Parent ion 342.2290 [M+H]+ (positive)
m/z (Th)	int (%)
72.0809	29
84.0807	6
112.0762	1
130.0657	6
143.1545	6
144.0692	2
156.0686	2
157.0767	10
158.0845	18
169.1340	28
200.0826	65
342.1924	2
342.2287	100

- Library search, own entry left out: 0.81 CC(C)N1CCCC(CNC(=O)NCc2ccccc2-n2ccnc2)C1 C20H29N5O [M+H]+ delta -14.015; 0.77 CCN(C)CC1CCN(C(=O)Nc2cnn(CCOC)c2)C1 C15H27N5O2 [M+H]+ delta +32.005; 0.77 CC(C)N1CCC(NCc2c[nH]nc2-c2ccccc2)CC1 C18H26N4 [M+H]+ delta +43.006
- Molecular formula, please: C19H27N5O
- Elemental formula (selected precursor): C19H28N5O+
- Predicted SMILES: CCN(C)CC1CCN(C(=O)NCc2cccc(-n3ccnc3)c2)C1
- Which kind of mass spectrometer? Bruker timsTOF Pro 2
- Which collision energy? 20/40/60 eV combined
- Collision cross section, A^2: 176.4
